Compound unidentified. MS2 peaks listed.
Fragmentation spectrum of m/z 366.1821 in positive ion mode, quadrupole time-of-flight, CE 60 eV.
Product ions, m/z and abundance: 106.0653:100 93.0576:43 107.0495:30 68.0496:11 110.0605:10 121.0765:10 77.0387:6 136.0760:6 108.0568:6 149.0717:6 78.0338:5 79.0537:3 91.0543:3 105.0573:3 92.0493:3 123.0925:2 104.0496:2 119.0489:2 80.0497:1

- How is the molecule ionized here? [M+H]+
- Predicted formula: C21H23N3O3
- Identify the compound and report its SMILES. n1oc(C)c(COc2ccc(CC(=O)NCCc3cccnc3)cc2)c1C
